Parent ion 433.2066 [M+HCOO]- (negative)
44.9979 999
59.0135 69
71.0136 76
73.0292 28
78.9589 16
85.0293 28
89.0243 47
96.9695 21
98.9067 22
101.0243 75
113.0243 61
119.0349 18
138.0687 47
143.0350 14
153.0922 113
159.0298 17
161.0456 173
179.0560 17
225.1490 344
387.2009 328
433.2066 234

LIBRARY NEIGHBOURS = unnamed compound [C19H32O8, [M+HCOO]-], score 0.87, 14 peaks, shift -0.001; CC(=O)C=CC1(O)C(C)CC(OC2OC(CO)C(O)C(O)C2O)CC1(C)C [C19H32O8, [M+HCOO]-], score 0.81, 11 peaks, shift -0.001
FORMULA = C19H32O8
PRECURSOR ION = C20H33O10-
FRAGMENTS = 387.2009 C19H31O8-, 225.1490 C13H21O3-, 161.0456 C6H9O5-, 153.0922 C9H13O2-, 44.9979 CHO2-
NEUTRAL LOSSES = CH2O2 (formic acid from the adduct) to 387.2009
RDBE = 4
CLASS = Lipids and lipid-like molecules > Fatty Acyls > Fatty acyl glycosides
SMILES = CC(C=CC1(O)C(C)CC(=O)CC1(C)C)OC1OC(CO)C(O)C(O)C1O
NAME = Dihydroroseoside
INSTRUMENT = Orbitrap ID-X
COLLISION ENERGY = NCE 20/30/60 merged
